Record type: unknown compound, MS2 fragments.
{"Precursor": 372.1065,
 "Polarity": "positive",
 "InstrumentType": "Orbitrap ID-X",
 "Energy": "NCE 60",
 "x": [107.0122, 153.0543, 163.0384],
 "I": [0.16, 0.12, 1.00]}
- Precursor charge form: [M+H]+
- Chemical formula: C19H17NO7
- Please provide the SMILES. C(=O)(Nc1cc(C(=O)OC)ccc1C(=O)OC)c1ccc2c(c1)OCCO2
